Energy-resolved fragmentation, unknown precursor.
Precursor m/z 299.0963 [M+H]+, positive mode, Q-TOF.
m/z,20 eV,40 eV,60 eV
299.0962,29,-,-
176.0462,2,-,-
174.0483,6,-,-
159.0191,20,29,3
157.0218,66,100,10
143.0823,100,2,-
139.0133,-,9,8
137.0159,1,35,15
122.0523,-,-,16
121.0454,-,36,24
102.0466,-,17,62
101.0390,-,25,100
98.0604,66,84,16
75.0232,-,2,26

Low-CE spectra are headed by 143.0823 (C6H11N2O2+); high-CE spectra are headed by 101.0390 (C8H5+).
{"formula": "C14H16ClFN2O2", "smiles": "CC(NC(=O)C1CCCC(=O)N1)c1cc(Cl)ccc1F"}
